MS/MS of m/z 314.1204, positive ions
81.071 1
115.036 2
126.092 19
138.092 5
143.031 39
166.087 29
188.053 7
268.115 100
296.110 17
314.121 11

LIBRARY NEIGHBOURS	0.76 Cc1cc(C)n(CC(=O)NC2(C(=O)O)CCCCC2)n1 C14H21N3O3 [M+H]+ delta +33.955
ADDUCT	[M+H]+
FORMULA	C15H17F2NO4
FRAGMENTS	296.110 C15H16F2NO3+, 268.115 C14H16F2NO2+, 188.053 C8H8F2NO2+, 143.031 C7H5F2O+, 126.092 C7H12NO+
NEUTRAL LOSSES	H2O (water) to 296.110, CH2O2 (formic acid (or H2O + CO)) to 268.115
SMILES	O=C(COc1ccc(F)cc1F)NC1CCC(C(=O)O)CC1
INSTRUMENT	Bruker timsTOF Pro 2
COLLISION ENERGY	20 eV
CCS	169.4
